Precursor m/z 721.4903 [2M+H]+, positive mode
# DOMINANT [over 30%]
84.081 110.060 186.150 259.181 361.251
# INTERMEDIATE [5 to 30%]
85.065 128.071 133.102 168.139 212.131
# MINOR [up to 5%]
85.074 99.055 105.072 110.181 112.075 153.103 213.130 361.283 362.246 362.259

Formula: C21H32N2O3
Fragments: 259.181 C16H23N2O+, 110.060 C6H8NO+, 84.081 C5H10N+
Diagnostic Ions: 84.081 = tetrahydropyridinium (piperidine type)
Smiles: Cc1cccc(C)c1CCNC(=O)N1CCC(OCC2CCCO2)CC1
Name: N-[2-(2,6-dimethylphenyl)ethyl]-4-[(oxolan-2-yl)methoxy]piperidine-1-carboxamide
Instrument: Bruker timsTOF Pro 2
Collision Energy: 60 eV
Ccs: 279.5
